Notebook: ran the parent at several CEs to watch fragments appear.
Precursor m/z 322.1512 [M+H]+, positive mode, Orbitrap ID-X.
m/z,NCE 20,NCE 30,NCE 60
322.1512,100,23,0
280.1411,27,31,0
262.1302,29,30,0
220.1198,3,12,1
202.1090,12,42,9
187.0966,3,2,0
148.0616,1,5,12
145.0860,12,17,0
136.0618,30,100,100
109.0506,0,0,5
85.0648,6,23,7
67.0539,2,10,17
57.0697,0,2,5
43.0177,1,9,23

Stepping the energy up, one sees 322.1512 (C14H20N5O4+) lose its lead to 136.0618 (C5H6N5+).
FRAGMENTS	280.1411 C12H18N5O3+, 262.1302 C12H16N5O2+, 220.1198 C10H14N5O+, 202.1090 C10H12N5+, 148.0616 C6H6N5+, 145.0860 C7H13O3+, 136.0618 C5H6N5+, 85.0648 C5H9O+
FORMULA	C14H19N5O4
SMILES	CC(=O)OCC(CCn1cnc2cnc(N)nc21)COC(C)=O
NAME	famciclovir
